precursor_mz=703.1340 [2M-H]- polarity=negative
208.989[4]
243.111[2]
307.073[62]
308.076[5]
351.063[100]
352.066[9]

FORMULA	C13H15F3N2O4S
FRAGMENTS	208.989 C7H4F3O2S-
GROUPS	carboxylic acid, tertiary amine, sulfonamide, benzene ring, piperazine, trifluoromethyl
SMILES	O=C(O)CN1CCN(S(=O)(=O)c2cccc(C(F)(F)F)c2)CC1
NAME	2-{4-[3-(trifluoromethyl)benzenesulfonyl]piperazin-1-yl}acetic acid
INSTRUMENT	Bruker timsTOF Pro 2
COLLISION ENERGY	20/40/60 eV combined
CCS	235.6
